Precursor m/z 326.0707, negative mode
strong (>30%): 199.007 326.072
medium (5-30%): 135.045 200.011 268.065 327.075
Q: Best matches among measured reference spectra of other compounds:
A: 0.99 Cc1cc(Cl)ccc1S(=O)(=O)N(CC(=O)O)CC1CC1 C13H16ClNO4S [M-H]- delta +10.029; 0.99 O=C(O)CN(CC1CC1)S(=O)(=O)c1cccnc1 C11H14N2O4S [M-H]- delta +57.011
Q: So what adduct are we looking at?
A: [M-H]-
Q: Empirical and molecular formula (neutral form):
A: C14H17NO6S
Q: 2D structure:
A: O1CCOc2cccc(S(=O)(=O)N(CC(=O)O)C3CCC3)c21
Q: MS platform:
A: Bruker timsTOF Pro 2
Q: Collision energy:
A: 20 eV
Q: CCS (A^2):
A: 166.1
